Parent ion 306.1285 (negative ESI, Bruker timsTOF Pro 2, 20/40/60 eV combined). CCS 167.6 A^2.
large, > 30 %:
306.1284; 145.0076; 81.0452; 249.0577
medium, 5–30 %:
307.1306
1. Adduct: [M-H]-
2. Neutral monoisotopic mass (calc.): 307.1354
3. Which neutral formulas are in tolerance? C15H21N3O2S (+1.1 ppm), C8H21N9S2 (-1.2 ppm), C10H22ClN7S (+3.9 ppm), C8H18FN9OS (+6.1 ppm), C11H17N9S (+9.8 ppm); 32 CHNOPSFCl formulas within 10 ppm
4. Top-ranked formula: C15H21N3O2S
5. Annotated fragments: 249.0577 C11H11N3O2S-; 145.0076 C4H5N2O2S-; 81.0452 C4H5N2-
6. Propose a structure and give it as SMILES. Cn1cnc(S(=O)(=O)NC(c2ccccc2)C(C)(C)C)c1
